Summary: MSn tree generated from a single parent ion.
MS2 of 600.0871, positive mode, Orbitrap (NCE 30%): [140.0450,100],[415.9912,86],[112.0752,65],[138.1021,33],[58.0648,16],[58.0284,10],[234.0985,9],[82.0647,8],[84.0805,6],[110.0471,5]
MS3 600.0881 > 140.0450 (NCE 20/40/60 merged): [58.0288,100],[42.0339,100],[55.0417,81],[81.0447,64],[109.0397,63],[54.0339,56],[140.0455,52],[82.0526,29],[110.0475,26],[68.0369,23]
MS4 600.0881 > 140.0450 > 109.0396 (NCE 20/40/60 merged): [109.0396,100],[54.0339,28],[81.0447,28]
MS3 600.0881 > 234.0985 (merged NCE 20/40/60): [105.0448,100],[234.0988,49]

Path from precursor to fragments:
C24H24BrClN9O3+ -(C14H12BrClN4O)-> C10H12N5O2+
1. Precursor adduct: [M]+
2. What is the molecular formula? C24H24BrClN9O3+
3. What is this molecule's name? Tarloxotinib
4. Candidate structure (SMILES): Cn1cnc([N+](=O)[O-])c1C[N+](C)(C)CC=CC(=O)Nc1cc2c(Nc3ccc(Cl)c(Br)c3)ncnc2cn1
